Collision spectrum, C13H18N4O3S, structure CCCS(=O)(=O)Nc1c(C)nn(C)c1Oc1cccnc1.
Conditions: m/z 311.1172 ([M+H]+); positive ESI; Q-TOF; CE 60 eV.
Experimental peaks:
strong (>30%): 78.034 79.042
medium (5-30%): 95.037 96.045 105.045 107.061 121.040 131.061 133.076
weak (<5%): 118.053 132.068 134.072
